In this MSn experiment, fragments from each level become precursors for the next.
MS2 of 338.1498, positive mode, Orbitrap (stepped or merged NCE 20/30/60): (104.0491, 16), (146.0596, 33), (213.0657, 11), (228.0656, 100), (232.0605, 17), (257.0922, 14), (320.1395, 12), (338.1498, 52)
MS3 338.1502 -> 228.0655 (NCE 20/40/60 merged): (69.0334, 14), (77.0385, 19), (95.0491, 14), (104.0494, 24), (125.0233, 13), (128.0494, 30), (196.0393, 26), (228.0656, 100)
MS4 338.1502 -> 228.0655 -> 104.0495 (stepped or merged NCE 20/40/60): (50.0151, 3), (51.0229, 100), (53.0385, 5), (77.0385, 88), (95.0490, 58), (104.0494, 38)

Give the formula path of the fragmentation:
C19H20N3O3+ -(C6H10N2)-> C13H10NO3+
Question: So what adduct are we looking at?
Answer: [M+H]+
Question: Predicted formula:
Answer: C19H19N3O3
Question: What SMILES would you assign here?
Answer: COc1cc(=O)n(-c2ccccc2)cc1C(=O)NCCn1cccc1
